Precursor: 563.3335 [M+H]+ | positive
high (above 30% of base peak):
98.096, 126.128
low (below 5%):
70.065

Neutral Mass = 562.3268
Candidate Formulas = C31H42N6O4 (-0.9 ppm), C25H51N6O2PS2 (+1.7 ppm), C33H51ClO3S (+2.6 ppm); 123 CHNOPSFCl formulas within 5 ppm
Formula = C31H42N6O4
Fragments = 126.128 C8H16N+, 98.096 C6H12N+
Class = Organoheterocyclic compounds > Diazinanes > Piperazines
Smiles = COc1cc2c(N3CCN(C(=O)Nc4ccc(OC(C)C)cc4)CC3)ncnc2cc1OCCCN1CCCCC1
Name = Tandutinib
Instrument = Orbitrap ID-X
Collision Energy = NCE 60
